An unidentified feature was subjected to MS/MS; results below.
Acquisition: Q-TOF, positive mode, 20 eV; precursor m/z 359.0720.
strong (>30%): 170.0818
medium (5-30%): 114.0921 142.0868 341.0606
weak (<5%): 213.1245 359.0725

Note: [M+H]+ assumed; M = 359.0720 - 1.0073 = 358.0647 Da.
Elemental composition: C13H19BrN4O3, +1.9 ppm, RDBE 6.
Interpretation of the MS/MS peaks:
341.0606 C13H18BrN4O2+, loss of water (H2O)
170.0818 C8H12NO3+, loss of C5H8BrN3
142.0868 C7H12NO2+, loss of C6H8BrN3O
114.0921 C6H12NO+, loss of C7H8BrN3O2
Explained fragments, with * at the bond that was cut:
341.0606 *C1CCCCN(CC(=O)NCCn2cc(Br)cn2)C1=O
170.0818 *C(=O)CN1CCCCC(O)C1=O
142.0868 *CN1CCCCC(O)C1=O
The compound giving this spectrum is N-[2-(4-bromo-1H-pyrazol-1-yl)ethyl]-2-(3-hydroxy-2-oxoazepan-1-yl)acetamide, C13H19BrN4O3, SMILES O=C(CN1CCCCC(O)C1=O)NCCn1cc(Br)cn1.
